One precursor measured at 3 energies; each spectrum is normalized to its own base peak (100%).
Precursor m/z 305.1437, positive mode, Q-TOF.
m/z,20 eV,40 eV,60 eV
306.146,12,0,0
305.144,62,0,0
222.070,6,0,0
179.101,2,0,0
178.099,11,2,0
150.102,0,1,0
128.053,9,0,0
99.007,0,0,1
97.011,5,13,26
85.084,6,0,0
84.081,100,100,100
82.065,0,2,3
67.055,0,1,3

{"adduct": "[M+H]+", "fragments": "178.099 C9H12N3O+; 97.011 C5H5S+; 84.081 C5H10N+", "formula": "C15H20N4OS", "smiles": "CN(Cc1ccsc1)C(=O)c1ccn(C2CCCNC2)n1"}
